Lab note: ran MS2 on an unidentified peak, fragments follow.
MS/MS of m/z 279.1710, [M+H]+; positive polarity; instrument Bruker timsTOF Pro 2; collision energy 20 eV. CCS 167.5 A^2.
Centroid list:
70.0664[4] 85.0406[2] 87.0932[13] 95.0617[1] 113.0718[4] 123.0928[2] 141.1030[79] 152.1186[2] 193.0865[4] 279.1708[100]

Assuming [M+H]+, subtracting the adduct gives 279.1710 - 1.0073 = 278.1637 Da for the neutral.
At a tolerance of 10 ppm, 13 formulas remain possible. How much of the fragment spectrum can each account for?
C8H22N8OS 0.0 ppm, 100%
C15H22N2O3 +2.4 ppm, 100%
C9H23N6O2P +6.2 ppm, 100%
C13H19FN6 -6.5 ppm, 96%
C8H19FN8O2 +8.0 ppm, 100%
Tie-break: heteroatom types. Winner C15H22N2O3 (+2.4 ppm, RDBE 6); runner-up C8H22N8OS needs more element kinds.
Interpreting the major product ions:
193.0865 C11H13O3+, loss of C4H10N2
141.1030 C7H13N2O+, loss of C8H10O2
113.0718 C5H9N2O+, loss of C10H14O2
87.0932 C4H11N2+, loss of C11H12O3
70.0664 C4H8N+, loss of C11H15NO3; pyrrolinium (proline/pyrrolidine immonium)
Fragmentation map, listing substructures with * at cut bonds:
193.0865 *C(=O)CCOc1ccc(C)cc1OC
141.1030 *CCC(=O)N1CCC(N)C1
113.0718 *C(=O)N1CCC(N)C1
87.0932 *N1CCC(N)C1
Our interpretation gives 1-(3-aminopyrrolidin-1-yl)-3-(2-methoxy-4-methylphenoxy)propan-1-one (C15H22N2O3): COc1cc(C)ccc1OCCC(=O)N1CCC(N)C1
Any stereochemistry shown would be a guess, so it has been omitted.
